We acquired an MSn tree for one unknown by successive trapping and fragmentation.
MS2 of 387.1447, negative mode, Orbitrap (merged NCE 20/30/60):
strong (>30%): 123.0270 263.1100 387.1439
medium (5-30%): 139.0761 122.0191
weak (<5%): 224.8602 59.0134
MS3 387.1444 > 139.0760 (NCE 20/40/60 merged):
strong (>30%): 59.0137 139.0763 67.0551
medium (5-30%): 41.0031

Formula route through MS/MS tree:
C22H27O2S2- -(C14H16S2)-> C8H11O2-
Q: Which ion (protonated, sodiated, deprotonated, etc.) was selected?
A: [M-H]-
Q: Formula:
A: C22H28O2S2
Q: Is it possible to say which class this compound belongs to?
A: Fatty acids and conjugates
Q: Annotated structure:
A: O=C(O)CCCCC(CCSCc1ccccc1)SCc1ccccc1
